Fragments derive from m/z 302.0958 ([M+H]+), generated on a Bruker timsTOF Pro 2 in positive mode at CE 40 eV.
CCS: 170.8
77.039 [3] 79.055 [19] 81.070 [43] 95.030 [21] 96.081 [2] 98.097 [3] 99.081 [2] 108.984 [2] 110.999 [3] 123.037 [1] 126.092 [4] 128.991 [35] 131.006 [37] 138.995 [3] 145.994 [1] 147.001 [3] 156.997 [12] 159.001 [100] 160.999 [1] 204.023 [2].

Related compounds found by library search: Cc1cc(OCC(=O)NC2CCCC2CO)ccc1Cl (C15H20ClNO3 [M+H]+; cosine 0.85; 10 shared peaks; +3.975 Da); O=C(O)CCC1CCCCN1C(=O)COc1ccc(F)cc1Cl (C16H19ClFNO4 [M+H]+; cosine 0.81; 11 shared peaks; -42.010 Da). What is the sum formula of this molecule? C14H17ClFNO3. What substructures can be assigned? amide, alcohol, benzene ring, aryl fluoride, aryl chloride. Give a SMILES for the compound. CC(CO)(NC(=O)COc1ccc(Cl)c(F)c1)C1CC1.
